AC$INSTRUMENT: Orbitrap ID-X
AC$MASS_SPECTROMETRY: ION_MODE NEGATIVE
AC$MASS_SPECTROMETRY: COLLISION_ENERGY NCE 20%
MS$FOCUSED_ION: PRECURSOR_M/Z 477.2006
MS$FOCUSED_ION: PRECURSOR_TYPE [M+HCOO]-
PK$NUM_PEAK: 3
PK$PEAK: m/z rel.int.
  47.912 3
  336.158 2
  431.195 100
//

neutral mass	432.2022
formula	C22H24N8O2
fragments	431.195 C22H23N8O2-
smiles	O=C(CCc1nnc2ccc(NCc3ccco3)nn12)N1CCN(c2ccccn2)CC1
